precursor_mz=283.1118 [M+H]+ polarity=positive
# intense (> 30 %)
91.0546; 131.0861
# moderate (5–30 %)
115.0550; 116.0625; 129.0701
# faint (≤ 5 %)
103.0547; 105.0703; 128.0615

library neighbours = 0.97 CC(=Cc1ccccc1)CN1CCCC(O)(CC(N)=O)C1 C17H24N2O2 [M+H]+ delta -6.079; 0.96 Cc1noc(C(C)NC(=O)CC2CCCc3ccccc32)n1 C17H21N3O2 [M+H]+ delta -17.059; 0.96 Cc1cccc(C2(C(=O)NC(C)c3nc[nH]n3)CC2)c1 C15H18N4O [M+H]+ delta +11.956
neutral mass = 282.1038
formula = C13H18N2O3S
fragments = 131.0861 C10H11+, 116.0625 C9H8+, 91.0546 C7H7+
smiles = Cc1cccc(C2(C(=O)NCCS(N)(=O)=O)CC2)c1
instrument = Bruker timsTOF Pro 2
collision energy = 40 eV
ccs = 164.3
